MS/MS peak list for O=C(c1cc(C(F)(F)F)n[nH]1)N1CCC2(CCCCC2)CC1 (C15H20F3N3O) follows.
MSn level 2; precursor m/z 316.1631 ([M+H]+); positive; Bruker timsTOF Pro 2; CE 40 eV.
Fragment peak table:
81.0703 5 C6H9+
95.0856 6 C7H11+
143.0054 5 C5HF2N2O+
154.1597 11 C10H20N+
163.0121 100 C5H2F3N2O+
180.0386 4 C5H5F3N3O+
192.0383 7 C6H5F3N3O+
316.1636 19 C15H21F3N3O+
